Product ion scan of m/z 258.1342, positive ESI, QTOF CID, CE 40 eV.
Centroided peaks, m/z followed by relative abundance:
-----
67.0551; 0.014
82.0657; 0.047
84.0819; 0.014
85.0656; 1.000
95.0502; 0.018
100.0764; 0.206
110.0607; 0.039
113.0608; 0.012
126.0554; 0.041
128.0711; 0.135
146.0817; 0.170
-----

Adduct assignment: [M+H]+. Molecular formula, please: C12H19NO5. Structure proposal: CC1(C(=O)N2CCCC(O)(C(=O)O)C2)CCCO1. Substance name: 3-hydroxy-1-(2-methyloxolane-2-carbonyl)piperidine-3-carboxylic acid.
